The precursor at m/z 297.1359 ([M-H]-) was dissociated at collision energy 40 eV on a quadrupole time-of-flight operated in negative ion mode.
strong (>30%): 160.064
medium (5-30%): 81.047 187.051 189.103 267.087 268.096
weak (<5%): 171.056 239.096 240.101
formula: C16H18N4O2
smiles: C1(=O)CCc2cc(NC(=O)c3cnn(C)c3)ccc2N1CC
